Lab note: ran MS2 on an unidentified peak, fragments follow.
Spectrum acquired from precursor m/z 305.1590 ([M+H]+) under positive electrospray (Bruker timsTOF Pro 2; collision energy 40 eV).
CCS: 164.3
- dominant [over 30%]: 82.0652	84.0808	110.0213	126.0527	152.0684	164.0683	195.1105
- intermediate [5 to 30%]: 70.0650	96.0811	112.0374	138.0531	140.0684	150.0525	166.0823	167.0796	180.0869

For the [M+H]+ case the neutral comes to 305.1590 - 1.0073 = 304.1517 Da.
formula_candidates=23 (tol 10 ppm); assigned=C13H19F3N4O; error=+2.1 ppm; rdbe=5
My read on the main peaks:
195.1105 C8H14F3N2+, loss of C5H6N2O
164.0683 C7H9F3N+, loss of C6H11N3O
152.0684 C6H9F3N+, loss of C7H11N3O
150.0525 C6H7F3N+, loss of C7H13N3O
126.0527 C4H7F3N+, loss of C9H13N3O
110.0213 C3H3F3N+, loss of C10H17N3O
84.0808 C5H10N+, loss of C8H10F3N3O
82.0652 C5H8N+, loss of C8H12F3N3O
70.0650 C4H8N+, loss of C9H12F3N3O
Everything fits FC(F)(F)CN1CCCN(Cc2noc(C3CC3)n2)CC1, a C13H19F3N4O molecule.
